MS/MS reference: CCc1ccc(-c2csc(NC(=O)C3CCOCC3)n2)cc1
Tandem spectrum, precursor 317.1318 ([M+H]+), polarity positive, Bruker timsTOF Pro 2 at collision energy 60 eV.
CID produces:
<peaks>
[91.0548, 40],
[134.0194, 35],
[135.0270, 100],
[149.0302, 39],
[176.0404, 60],
[177.0476, 42],
[190.0560, 36],
[205.0797, 57]
</peaks>
Ion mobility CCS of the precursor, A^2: 180.0
